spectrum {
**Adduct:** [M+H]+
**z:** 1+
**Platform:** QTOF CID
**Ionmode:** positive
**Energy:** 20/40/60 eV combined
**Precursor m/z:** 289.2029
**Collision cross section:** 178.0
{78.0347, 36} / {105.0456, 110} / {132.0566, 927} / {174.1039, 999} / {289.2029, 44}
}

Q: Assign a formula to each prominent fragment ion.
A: 174.1039 C10H12N3+; 132.0566 C7H6N3+
Q: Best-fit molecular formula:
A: C16H24N4O
Q: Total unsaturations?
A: 7
Q: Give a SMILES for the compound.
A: CC(C)n1ncc2cc(CNCC3(CCO)CC3)cnc21
